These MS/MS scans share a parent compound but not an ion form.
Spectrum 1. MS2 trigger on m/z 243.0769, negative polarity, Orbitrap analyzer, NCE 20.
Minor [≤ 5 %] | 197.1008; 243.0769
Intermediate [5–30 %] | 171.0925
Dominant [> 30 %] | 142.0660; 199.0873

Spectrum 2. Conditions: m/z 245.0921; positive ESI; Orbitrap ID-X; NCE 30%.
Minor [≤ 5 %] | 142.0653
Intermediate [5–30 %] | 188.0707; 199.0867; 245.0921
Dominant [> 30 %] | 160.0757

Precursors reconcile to 244.0842 from 243.0769 as [M-H]-; 244.0848 from 245.0921 as [M+H]+.
FORMULA	C13H12N2O3
FRAGMENTS	from the [M+H]+ precursor, 199.0867 C12H11N2O+, 142.0653 C10H8N+
SMILES	Cc1cc(C(=O)NCC(=O)O)nc2ccccc12
